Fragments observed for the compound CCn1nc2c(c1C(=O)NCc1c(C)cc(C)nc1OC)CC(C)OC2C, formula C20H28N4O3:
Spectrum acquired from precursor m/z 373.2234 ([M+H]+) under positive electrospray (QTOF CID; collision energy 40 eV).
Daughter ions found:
HIGH [> 30 %]: [120.081 / 150.092]
MID [5–30 %]: [122.097 / 135.069 / 138.092]
LOW [≤ 5 %]: [118.066 / 163.087 / 179.082 / 207.113]
Collision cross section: 198.3
